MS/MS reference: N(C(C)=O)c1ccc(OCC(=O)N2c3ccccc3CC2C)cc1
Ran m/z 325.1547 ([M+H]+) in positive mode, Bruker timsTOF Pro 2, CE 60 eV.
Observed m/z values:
  m/z (Th)      Abund        ion
   77.0382         23      C6H5+
   91.0541        106      C7H7+
   94.0649         31     C6H8N+
  106.0652         48     C7H8N+
  108.0445         25    C6H6NO+
  109.0522         28    C6H7NO+
  115.0544         33      C9H7+
  117.0574        122     C8H7N+
  118.0653        999     C8H8N+
  122.0608         23    C7H8NO+
  130.0652         46     C9H8N+
  131.0732         39     C9H9N+
  132.0811        195    C9H10N+
  146.0964         20   C10H12N+
